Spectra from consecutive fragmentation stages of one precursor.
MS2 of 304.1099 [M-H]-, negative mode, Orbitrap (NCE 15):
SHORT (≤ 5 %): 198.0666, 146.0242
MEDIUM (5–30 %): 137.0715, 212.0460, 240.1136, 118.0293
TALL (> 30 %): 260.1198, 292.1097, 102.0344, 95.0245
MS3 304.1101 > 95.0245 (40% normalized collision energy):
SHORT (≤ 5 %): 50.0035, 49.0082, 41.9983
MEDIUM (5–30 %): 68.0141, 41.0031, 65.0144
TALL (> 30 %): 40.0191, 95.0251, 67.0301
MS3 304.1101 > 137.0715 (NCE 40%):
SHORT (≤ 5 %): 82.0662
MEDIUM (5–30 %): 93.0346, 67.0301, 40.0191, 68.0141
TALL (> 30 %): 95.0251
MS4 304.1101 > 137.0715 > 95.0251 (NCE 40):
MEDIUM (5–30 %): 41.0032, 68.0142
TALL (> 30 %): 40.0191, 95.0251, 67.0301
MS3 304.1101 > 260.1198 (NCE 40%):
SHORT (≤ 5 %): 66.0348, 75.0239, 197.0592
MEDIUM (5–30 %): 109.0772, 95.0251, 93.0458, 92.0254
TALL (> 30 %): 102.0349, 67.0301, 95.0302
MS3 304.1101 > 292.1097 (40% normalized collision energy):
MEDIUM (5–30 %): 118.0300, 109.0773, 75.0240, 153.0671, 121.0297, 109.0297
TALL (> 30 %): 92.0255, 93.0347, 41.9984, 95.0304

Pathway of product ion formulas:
C15H15FN3O3- -(C11H12FNO2)-> C4H3N2O-
C15H15FN3O3- -(C8H6FNO2)-> C7H9N2O- -(C3H6)-> C4H3N2O-
C15H15FN3O3- -(CO2)-> C14H15FN3O-
C15H15FN3O3- -(C)-> C14H15FN3O3-
FORMULA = C15H16FN3O3
SMILES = CC(C)n1ccc(C(=O)NC(C(=O)O)c2ccccc2F)n1
